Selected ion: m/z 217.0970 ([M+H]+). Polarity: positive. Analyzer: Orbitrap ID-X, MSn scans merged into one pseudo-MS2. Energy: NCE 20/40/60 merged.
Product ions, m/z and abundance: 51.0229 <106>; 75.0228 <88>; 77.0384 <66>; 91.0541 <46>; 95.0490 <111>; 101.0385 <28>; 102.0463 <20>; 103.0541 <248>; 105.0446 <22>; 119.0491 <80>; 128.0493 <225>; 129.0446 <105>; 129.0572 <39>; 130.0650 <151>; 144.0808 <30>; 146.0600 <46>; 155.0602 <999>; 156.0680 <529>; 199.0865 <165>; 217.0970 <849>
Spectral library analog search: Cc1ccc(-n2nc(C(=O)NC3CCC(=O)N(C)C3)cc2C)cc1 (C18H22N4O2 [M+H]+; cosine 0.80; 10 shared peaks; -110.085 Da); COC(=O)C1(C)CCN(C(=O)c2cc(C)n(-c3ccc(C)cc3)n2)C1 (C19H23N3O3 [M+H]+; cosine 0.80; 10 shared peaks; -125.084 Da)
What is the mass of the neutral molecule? 216.0899
What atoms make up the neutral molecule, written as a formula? C12H12N2O2
Fragment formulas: 199.0865 C12H11N2O+; 156.0680 C10H8N2+; 155.0602 C10H7N2+
From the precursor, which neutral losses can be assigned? H2O (water) to 199.0865
2D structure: Cc1ccc(-n2nc(C(=O)O)cc2C)cc1
